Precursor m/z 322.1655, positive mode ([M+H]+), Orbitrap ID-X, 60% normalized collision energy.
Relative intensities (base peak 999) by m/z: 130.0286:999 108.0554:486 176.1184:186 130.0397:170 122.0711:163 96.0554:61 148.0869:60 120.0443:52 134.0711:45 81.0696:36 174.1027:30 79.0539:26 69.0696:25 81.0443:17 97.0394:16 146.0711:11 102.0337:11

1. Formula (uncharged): C18H19N5O
2. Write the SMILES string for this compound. N#Cc1ccc(C(=O)NCC2CCN(c3ncccn3)CC2)cc1
